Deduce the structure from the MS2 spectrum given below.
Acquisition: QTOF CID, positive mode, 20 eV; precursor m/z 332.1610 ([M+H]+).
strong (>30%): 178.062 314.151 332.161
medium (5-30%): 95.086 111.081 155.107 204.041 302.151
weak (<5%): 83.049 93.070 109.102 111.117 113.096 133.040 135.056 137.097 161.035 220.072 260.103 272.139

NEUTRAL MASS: 331.1532
PRECURSOR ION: C17H22N3O4+
FRAGMENTS: 314.151 C17H20N3O3+; 302.151 C16H20N3O3+; 204.041 C9H6N3O3+; 178.062 C8H8N3O2+; 155.107 C9H15O2+
NEUTRAL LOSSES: H2O (water) to 314.151; CH2O (formaldehyde) to 302.151
FORMULA: C17H21N3O4
RDBE: 9
GROUPS: amide, benzene ring
SMILES: CCC1CC(CC(=O)Nc2ccc3oc(C(N)=O)nc3c2)CCO1
NAME: 5-[2-(2-ethyloxan-4-yl)acetamido]-1,3-benzoxazole-2-carboxamide
